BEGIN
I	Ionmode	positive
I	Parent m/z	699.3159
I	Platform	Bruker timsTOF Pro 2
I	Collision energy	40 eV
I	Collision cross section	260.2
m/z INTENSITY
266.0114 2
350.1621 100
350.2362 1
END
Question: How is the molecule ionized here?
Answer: [2M+H]+
Question: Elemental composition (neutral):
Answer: C19H19N5O2
